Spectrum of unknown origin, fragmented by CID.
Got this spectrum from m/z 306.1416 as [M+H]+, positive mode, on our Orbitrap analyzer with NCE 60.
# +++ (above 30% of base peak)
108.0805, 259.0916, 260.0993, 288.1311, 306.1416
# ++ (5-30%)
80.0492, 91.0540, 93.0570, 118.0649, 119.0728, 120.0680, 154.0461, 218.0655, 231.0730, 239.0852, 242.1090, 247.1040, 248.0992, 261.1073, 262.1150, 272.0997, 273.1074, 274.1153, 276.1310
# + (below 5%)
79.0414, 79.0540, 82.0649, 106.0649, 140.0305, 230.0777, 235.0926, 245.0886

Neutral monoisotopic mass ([M+H]+): 306.1416 - 1.0073 = 305.1343 Da
formula_candidates=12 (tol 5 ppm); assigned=C16H17F2N3O; error=+1.2 ppm; rdbe=9
Fragment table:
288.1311 C16H16F2N3+, loss of water (H2O)
276.1310 C15H16F2N3+, loss of formaldehyde (CH2O)
273.1074 C15H13F2N3+, loss of CH5O
272.0997 C15H12F2N3+, loss of CH6O
260.0993 C14H12F2N3+, loss of C2H6O
248.0992 C13H12F2N3+, loss of C3H6O
247.1040 C14H13F2N2+, loss of C2H5NO
Putative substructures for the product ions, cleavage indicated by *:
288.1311 *CCC(CC*)c1cc(Nc2ccc(F)cc2F)nc(C)n1
These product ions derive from Cc1nc(Nc2ccc(F)cc2F)cc(C2CCOCC2)n1, molecular formula C16H17F2N3O.
